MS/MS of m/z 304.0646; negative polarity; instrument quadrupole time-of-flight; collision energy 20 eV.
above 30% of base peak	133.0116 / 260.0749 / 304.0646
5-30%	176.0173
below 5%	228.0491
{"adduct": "[M-H]-", "neutral_mass": "305.0722", "fragments": "260.0749 C14H14NO2S-; 176.0173 C9H6NOS-; 133.0116 C8H5S-", "neutral_losses": "CO2 (carbon dioxide) to 260.0749", "formula": "C15H15NO4S", "groups": "carboxylic acid; amide; methoxy; benzene ring; pyrrolidine; thiophene", "smiles": "COC1(C(=O)O)CCN(C(=O)c2csc3ccccc23)C1", "name": "1-(1-benzothiophene-3-carbonyl)-3-methoxypyrrolidine-3-carboxylic acid"}
